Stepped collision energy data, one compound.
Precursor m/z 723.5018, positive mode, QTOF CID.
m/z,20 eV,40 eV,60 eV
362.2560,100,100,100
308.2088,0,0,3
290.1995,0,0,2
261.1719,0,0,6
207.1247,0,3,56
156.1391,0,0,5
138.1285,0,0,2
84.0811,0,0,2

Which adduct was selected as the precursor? [2M+H]+
For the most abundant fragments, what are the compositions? 362.2560 C19H32N5O2+, 207.1247 C10H15N4O+
Molecular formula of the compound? C19H31N5O2
Structure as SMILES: CC(C)c1nnc2n1CC(NC(=O)N1CCCC(OC3CCC3)C1)CC2
